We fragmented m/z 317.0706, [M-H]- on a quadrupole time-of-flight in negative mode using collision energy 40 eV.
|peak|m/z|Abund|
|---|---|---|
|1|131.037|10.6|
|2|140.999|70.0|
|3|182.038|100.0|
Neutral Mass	318.0771
Candidate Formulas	C13H16ClFN2O4 (-1.2 ppm), C16H15ClN2O3 (+2.4 ppm), C13H19ClN2O3S (-8.2 ppm); 76 CHNOPSFCl formulas within 10 ppm
Formula	C16H15ClN2O3
Fragments	182.038 C9H9ClNO-
Smiles	Cc1cc(=O)c(C(=O)N2CC(C)Oc3c(Cl)cccc32)c[nH]1
Name	5-(8-chloro-2-methyl-3,4-dihydro-2H-1,4-benzoxazine-4-carbonyl)-2-methyl-1,4-dihydropyridin-4-one
